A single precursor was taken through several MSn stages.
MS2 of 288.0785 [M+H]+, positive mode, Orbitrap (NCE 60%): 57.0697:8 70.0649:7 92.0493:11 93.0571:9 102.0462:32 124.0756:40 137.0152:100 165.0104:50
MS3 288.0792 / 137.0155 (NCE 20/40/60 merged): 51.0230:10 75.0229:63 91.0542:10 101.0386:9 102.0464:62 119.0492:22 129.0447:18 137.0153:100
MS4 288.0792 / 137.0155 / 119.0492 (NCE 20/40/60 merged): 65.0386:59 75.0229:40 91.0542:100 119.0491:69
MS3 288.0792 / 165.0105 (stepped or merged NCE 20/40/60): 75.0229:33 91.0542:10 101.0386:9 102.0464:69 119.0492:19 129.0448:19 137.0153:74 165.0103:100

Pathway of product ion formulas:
C16H15ClNO2+, minus C8H9NO2 gives C8H6Cl+
C16H15ClNO2+, minus C7H9NO gives C9H6ClO+
Molecular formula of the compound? C16H14ClNO2
Class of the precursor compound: Phenylpropanoids and polyketides > Cinnamic acids and derivatives > Cinnamic acid amides
Annotated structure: COc1cccc(NC(=O)C=Cc2ccc(Cl)cc2)c1
